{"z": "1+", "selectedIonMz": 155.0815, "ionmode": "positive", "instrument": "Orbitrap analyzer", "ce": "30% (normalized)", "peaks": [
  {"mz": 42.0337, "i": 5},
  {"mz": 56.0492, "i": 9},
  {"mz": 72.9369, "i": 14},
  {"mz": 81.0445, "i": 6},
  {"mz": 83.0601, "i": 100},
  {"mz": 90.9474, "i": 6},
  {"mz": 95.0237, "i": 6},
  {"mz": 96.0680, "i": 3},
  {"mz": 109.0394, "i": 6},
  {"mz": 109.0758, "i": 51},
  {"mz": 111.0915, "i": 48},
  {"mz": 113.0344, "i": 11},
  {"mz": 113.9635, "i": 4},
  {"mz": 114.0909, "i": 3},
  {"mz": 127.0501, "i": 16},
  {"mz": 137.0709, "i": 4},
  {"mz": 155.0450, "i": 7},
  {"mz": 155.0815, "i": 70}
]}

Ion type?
[M+H]+
Q: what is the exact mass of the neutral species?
154.0742
Losses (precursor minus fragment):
C2H4 (ethylene) to 127.0501, C3H6 (propene) to 113.0344, CO2 (carbon dioxide) to 111.0915, CH2O2 (formic acid (or H2O + CO)) to 109.0758
Identify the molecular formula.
C7H10N2O2
Candidate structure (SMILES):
n1(C(C)C)ccnc1C(=O)O
